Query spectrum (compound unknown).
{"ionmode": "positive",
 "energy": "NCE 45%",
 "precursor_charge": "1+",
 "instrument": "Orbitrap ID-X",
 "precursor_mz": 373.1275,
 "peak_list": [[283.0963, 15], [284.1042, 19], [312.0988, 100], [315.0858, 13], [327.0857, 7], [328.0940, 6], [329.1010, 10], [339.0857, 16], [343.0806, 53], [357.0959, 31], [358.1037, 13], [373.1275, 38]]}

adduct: [M+H]+
formula: C20H20O7
np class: Shikimates and Phenylpropanoids / Flavonoids
name: 5,7,3',4',5'-Pentamethoxyflavone
smiles: COc1cc(OC)c2c(=O)cc(-c3cc(OC)c(OC)c(OC)c3)oc2c1
